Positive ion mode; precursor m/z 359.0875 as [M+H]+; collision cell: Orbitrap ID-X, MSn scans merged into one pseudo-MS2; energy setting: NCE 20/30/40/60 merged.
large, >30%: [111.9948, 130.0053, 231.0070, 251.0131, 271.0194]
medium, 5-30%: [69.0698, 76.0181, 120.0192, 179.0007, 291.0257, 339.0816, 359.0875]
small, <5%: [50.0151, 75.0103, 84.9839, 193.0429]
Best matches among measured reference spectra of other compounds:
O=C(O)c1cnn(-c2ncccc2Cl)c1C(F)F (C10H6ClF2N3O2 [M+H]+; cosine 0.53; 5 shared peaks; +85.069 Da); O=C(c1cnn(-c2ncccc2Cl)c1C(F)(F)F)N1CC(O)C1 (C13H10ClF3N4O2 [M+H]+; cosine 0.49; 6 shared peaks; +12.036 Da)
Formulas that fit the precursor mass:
C13H11ClN10O (-1.0 ppm), C15H14ClF3N4O (-1.7 ppm), C12H17F3N2O5S (-2.2 ppm), C18H12F6O (+2.8 ppm), C12H24Cl2N4S2 (-4.8 ppm); 70 CHNOPSFCl formulas within 5 ppm
Best-fit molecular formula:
C15H14ClF3N4O
Give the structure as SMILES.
O=C(NC1CCCC1)c1cnn(-c2ncccc2Cl)c1C(F)(F)F
